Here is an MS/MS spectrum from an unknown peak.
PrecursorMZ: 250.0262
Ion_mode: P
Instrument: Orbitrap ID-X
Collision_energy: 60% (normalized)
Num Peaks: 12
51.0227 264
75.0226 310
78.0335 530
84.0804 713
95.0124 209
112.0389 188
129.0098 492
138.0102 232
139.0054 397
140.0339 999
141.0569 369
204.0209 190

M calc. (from [M+H]+): 250.0262 - 1.0073 = 249.0189 Da
Mass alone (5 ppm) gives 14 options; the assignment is C12H8ClNO3, error -1.4 ppm, RDBE 9.
Explained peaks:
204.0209 C11H7ClNO+, loss of formic acid (or H2O + CO) (CH2O2)
141.0569 C10H7N+, loss of C2H2ClO3
140.0339 C6H6NO3+, loss of C6H3Cl
112.0389 C5H6NO2+, loss of C7H3ClO
78.0335 C5H4N+, loss of C7H5ClO3
75.0226 C6H3+, loss of C6H6ClNO3
Each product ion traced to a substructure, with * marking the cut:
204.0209 *c1ccc(=O)n(-c2cccc(Cl)c2)c1
140.0339 *n1cc(C(=O)O)ccc1=O
75.0226 *c1cccc(*)c1
All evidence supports C12H8ClNO3 with the connectivity O=C(O)c1ccc(=O)n(-c2cccc(Cl)c2)c1.
